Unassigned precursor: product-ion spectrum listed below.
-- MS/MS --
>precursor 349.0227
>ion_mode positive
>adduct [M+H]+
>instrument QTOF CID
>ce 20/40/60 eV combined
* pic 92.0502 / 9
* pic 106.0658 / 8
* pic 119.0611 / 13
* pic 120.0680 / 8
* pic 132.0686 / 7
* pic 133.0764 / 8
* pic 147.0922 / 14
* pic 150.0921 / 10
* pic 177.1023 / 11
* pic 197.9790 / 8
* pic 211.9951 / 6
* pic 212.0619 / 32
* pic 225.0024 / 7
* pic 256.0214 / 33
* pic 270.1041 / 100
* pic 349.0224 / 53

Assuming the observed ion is [M+H]+, M is 349.0227 - 1.0073 = 348.0154 Da.
The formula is C12H17BrN2O3S (+3.2 ppm, RDBE 5).
Assign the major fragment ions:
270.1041 C12H18N2O3S+, loss of a bromine radical (Br)
256.0214 C10H13BrN2O+, loss of C2H5O2S
225.0024 C9H10BrN2+, loss of C3H8O3S
212.0619 C9H12N2O2S+, loss of C3H6BrO
211.9951 C8H9BrN2+, loss of C4H9O3S
197.9790 C7H7BrN2+, loss of C5H11O3S
177.1023 C10H13N2O+, loss of C2H5BrO2S
147.0922 C9H11N2+, loss of C3H7BrO3S
Suggested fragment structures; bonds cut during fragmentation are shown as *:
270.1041 *c1ccc(N2CCOCC2)cc1NS(=O)(=O)CC
256.0214 *Nc1cc(N2CCOCC2)ccc1Br
177.1023 *Nc1cc(N2CCOCC2)ccc1*
Assigned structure S(=O)(=O)(CC)Nc1cc(N2CCOCC2)ccc1Br; molecular formula C12H17BrN2O3S.
